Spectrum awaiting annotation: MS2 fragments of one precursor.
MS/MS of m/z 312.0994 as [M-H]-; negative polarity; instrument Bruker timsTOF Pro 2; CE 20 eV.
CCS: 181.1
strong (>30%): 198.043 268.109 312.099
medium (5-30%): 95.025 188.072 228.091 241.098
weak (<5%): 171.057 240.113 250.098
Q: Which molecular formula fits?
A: C16H15N3O4
Q: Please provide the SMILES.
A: O=C(O)C1CCCN1C(=O)c1cccc(Oc2cnccn2)c1
